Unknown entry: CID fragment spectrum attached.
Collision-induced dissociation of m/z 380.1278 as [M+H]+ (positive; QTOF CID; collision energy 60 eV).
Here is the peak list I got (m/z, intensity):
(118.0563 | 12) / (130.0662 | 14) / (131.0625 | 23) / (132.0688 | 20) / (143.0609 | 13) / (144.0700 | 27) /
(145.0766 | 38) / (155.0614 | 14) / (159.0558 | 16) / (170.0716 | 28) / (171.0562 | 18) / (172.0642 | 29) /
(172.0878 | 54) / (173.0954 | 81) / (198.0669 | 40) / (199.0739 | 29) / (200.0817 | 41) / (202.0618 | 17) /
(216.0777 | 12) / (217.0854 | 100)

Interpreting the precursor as [M+H]+ gives M = 380.1278 - 1.0073, i.e. 379.1205 Da.
Of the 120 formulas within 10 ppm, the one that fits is C17H21N3O5S (+0.9 ppm, RDBE 9).
Peak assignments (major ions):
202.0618 C10H8N3O2+, loss of C7H14O3S
200.0817 C11H10N3O+, loss of C6H12O4S
198.0669 C11H8N3O+, loss of C6H14O4S
172.0878 C10H10N3+, loss of C7H12O5S
171.0562 C10H7N2O+, loss of C7H15NO4S
170.0716 C10H8N3+, loss of C7H14O5S
145.0766 C9H9N2+, loss of C8H13NO5S
Structural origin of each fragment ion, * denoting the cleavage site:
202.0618 *Nc1ccc(-c2nn(*)cc2C(=O)O)cc1
200.0817 *Nc1ccc(-c2nn(C)cc2C(*)=O)cc1
198.0669 *Nc1ccc(-c2nn(C)cc2C(*)=O)cc1
172.0878 *Nc1ccc(-c2nn(C)cc2*)cc1
We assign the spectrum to 1-methyl-3-{4-[(oxan-2-yl)methanesulfonamido]phenyl}-1H-pyrazole-4-carboxylic acid, formula C17H21N3O5S, SMILES Cn1cc(C(=O)O)c(-c2ccc(NS(=O)(=O)CC3CCCCO3)cc2)n1.
